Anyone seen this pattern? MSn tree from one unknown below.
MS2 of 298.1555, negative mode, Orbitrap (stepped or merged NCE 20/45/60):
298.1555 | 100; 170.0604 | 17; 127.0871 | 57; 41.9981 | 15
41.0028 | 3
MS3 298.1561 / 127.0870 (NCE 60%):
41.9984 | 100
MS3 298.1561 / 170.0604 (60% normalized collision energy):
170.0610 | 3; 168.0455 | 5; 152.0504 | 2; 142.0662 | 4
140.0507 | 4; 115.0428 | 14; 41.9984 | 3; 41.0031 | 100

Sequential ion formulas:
C17H20N3O2-, minus C11H9NO gives C6H11N2O-
C17H20N3O2-, minus C6H12N2O gives C11H8NO-
{"adduct": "[M-H]-", "formula": "C17H21N3O2", "smiles": "NC(=O)C1CCCCN1C(=O)CCc1ccc2[nH]ccc2c1"}
